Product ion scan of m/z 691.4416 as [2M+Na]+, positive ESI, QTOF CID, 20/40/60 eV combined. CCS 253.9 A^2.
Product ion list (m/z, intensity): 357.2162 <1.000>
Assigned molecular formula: C19H30N2O3
